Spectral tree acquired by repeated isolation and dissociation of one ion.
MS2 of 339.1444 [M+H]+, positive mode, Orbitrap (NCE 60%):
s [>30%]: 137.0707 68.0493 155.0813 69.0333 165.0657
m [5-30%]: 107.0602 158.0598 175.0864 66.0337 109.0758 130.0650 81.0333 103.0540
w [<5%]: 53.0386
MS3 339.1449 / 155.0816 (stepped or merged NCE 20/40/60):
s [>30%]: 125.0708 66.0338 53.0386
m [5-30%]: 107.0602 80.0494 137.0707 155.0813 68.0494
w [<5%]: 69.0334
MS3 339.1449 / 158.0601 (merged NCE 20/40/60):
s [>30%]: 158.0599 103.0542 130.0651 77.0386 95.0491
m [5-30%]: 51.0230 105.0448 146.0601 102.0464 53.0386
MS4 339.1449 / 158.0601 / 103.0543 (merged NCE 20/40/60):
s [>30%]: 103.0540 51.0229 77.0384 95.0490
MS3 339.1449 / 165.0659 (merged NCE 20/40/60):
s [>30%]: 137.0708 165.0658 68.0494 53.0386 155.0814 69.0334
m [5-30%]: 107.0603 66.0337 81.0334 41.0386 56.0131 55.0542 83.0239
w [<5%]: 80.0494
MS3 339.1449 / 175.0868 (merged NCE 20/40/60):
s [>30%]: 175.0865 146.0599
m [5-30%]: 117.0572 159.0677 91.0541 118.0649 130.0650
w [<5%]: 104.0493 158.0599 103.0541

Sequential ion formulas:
C18H19N4O3+, minus C8H11N3O2 gives C10H8NO+, minus C2HNO gives C8H7+
C18H19N4O3+, minus C10H10N2O gives C8H9N2O2+
C18H19N4O3+, minus C8H8N2O2 gives C10H11N2O+
Q: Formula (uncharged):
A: C18H18N4O3
Q: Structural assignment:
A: Cc1ncn(CC(=O)NCc2cncc(-c3ccco3)c2)c(=O)c1C
